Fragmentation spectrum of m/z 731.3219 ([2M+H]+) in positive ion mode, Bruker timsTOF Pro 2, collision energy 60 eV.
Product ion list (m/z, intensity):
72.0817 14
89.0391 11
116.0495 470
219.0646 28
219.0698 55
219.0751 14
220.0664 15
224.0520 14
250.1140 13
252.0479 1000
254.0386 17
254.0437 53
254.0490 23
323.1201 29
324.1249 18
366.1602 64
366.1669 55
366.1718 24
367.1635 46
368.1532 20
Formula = C21H23N3OS
Smiles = CCN1CCN(C(=O)c2ccccc2SCc2ccc(C#N)cc2)CC1
